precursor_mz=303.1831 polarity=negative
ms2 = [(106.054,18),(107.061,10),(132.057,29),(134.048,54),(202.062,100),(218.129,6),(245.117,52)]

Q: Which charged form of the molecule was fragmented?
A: [M-H]-
Q: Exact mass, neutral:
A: 304.1899
Q: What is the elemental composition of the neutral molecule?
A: C16H24N4O2
Q: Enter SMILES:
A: CC(C)CC1C(=O)NCCCN1C(=O)c1c[nH]c(C2CC2)n1
Q: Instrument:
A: Bruker timsTOF Pro 2
Q: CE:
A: 40 eV
Q: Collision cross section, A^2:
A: 177.0
